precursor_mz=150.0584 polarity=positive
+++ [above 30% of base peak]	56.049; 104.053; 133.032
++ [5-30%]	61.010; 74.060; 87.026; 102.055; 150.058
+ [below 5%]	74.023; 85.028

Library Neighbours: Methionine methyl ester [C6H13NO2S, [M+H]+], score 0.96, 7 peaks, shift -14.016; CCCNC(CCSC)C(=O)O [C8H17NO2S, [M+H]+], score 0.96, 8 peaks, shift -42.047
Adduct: [M+H]+
Candidate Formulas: C5H11NO2S (+0.5 ppm), C3H5F2N5 (-1.2 ppm)
Formula: C5H11NO2S
Class: Carboxylic acids and derivatives / Amino acids, peptides, and analogues
Name: L-methionine
Smiles: CSCCC(N)C(=O)O
Instrument: Orbitrap ID-X
Collision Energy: NCE 15
